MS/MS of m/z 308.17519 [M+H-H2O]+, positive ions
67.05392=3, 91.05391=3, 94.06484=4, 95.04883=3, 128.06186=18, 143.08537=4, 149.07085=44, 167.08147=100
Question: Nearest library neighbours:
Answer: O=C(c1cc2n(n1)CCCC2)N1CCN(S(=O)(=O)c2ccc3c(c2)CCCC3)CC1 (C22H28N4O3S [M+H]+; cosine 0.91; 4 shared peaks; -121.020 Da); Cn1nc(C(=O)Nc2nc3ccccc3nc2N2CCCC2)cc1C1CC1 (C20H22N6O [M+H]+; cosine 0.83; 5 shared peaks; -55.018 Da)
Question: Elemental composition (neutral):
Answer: C19H23N3O2
Question: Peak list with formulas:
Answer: 149.07085 C8H9N2O+, 143.08537 C11H11+, 128.06186 C10H8+
Question: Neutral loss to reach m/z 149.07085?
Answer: C11H13N
Question: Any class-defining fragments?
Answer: 91.05391 = benzyl/tropylium
Question: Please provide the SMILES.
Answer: C1CC1(CNC(=O)c1n[nH]c2c1CCCC2)C(O)c1ccccc1
Question: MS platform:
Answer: Orbitrap ID-X
Question: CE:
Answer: NCE 60
